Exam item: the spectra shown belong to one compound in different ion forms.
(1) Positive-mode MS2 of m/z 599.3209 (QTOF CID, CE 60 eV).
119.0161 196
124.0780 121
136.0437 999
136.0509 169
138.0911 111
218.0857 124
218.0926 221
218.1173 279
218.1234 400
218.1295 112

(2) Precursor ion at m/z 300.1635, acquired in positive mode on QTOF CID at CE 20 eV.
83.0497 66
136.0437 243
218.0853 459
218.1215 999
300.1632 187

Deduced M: 299.1568 from 599.3209 as [2M+H]+; 299.1562 from 300.1635 as [M+H]+.
{"formula": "C15H25NO3S", "fragments": "from the [2M+H]+ precursor, 218.0857 C9H16NO3S+; 138.0911 C8H12NO+; 136.0437 C4H10NO2S+; 119.0161 C4H7O2S+", "smiles": "C1(N(C(=O)CCC=C)C2CCCCC2)CCS(=O)(=O)C1"}
